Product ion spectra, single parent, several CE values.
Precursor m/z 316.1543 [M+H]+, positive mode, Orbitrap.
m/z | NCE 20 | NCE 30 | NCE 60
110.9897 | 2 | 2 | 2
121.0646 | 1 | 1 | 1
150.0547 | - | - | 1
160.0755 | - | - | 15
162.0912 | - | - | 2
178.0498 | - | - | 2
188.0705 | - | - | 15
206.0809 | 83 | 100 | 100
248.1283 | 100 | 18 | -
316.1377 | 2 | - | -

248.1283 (C14H18NO3+) dominates at low energy and 206.0809 (C11H12NO3+) at high energy.
Which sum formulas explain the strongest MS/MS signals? 248.1283 C14H18NO3+, 206.0809 C11H12NO3+, 188.0705 C11H10NO2+, 160.0755 C10H10NO+
What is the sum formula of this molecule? C18H21NO4
Give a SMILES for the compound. CC1=C(C(=O)OC(C)C)C(c2ccco2)C2=C(CCCC2=O)N1
Which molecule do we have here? propan-2-yl 4-(furan-2-yl)-2-methyl-5-oxo-1,4,5,6,7,8-hexahydroquinoline-3-carboxylate
